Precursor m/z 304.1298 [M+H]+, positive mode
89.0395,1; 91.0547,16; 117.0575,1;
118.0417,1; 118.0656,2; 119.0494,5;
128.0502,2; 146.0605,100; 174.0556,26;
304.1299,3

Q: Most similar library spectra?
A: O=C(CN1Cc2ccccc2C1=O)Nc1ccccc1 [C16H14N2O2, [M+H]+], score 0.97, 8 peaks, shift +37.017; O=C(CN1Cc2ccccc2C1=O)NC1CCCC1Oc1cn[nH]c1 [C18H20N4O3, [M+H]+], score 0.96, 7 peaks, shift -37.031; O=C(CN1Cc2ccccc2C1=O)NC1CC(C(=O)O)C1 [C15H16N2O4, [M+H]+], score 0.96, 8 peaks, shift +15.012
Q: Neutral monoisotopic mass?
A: 303.1219
Q: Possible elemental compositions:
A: C9H23Cl2N5O2 (-1.2 ppm), C15H17N3O4 (+2.0 ppm), C8H22FN5O2S2 (+8.7 ppm); 37 CHNOPSFCl formulas within 10 ppm
Q: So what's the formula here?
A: C15H17N3O4
Q: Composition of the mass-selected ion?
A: C15H18N3O4+
Q: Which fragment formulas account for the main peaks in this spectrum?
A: 174.0556 C10H8NO2+; 146.0605 C9H8NO+; 91.0547 C7H7+
Q: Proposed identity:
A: 4-[2-(1-oxo-2,3-dihydro-1H-isoindol-2-yl)acetyl]morpholine-2-carboxamide
Q: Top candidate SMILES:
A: NC(=O)C1CN(C(=O)CN2Cc3ccccc3C2=O)CCO1
Q: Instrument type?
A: Bruker timsTOF Pro 2
Q: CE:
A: 20/40/60 eV combined
Q: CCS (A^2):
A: 164.3
